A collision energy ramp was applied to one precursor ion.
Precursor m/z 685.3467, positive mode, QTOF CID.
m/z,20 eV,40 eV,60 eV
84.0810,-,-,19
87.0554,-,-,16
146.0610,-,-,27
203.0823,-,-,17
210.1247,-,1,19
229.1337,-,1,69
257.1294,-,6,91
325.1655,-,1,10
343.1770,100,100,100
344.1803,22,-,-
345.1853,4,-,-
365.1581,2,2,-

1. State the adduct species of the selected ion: [2M+H]+
2. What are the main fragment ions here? 343.1770 C18H23N4O3+, 257.1294 C15H17N2O2+, 229.1337 C14H17N2O+, 210.1247 C10H16N3O2+, 203.0823 C11H11N2O2+, 146.0610 C9H8NO+, 87.0554 C3H7N2O+, 84.0810 C5H10N+
3. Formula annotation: C18H22N4O3
4. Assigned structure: N#CCc1ccc(OCC(=O)N2CCC(N3CCNC3=O)CC2)cc1
